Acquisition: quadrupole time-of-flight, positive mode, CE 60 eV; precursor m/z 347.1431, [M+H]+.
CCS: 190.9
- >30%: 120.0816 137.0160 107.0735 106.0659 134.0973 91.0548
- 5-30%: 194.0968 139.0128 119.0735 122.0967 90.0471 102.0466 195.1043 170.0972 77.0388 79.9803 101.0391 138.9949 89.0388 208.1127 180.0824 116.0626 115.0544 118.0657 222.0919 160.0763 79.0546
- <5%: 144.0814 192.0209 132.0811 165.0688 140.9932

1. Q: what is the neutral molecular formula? C18H22N2O3S
2. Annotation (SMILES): c1cc(C)ccc1N(C)C(=O)Cc1ccc(S(=O)(=O)NCC)cc1
